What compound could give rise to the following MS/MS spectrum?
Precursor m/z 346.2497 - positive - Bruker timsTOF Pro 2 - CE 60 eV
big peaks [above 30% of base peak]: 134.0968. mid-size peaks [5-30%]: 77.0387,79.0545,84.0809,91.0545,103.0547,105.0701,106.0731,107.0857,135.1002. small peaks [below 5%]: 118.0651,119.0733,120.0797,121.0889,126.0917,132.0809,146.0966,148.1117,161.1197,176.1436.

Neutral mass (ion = [M+H]+): 346.2497 - 1.0073 = 345.2424 Da.
14 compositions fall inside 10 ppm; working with C20H31N3O2 (+2.3 ppm; RDBE 7).
So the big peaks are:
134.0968 C9H12N+, loss of C11H20N2O2
107.0857 C8H11+, loss of C12H21N3O2
105.0701 C8H9+, loss of C12H23N3O2
84.0809 C5H10N+, loss of C15H22N2O2; tetrahydropyridinium (piperidine type)
77.0387 C6H5+, loss of C14H27N3O2; phenyl
Likely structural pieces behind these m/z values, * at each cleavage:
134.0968 *CN(*)c1cc(C)ccc1C
107.0857 *c1cc(C)ccc1C
105.0701 *c1cc(C)ccc1C
84.0809 *C1CCN(*)CC1
Identified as CC(=O)N1CCC(NC(=O)CN(c2cc(C)ccc2C)C(C)C)CC1 (molecular formula C20H31N3O2).
A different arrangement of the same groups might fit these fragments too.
